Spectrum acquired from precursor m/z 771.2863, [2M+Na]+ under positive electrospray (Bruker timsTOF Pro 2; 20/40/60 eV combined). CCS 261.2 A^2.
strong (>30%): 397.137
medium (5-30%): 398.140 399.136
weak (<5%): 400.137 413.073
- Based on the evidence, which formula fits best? C17H24F2N2O3S
